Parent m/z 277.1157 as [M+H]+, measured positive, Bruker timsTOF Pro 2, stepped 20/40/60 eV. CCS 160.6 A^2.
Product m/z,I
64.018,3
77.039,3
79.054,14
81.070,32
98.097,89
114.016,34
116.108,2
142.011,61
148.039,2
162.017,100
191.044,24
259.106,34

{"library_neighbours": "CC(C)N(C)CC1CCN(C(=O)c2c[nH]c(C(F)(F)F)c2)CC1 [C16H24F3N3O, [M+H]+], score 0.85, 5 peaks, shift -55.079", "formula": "C12H15F3N2O2", "fragments": "259.106 C12H14F3N2O+; 162.017 C6H3F3NO+; 98.097 C6H12N+", "smiles": "O=C(NCC1CCCC1O)c1ccc(C(F)(F)F)[nH]1"}
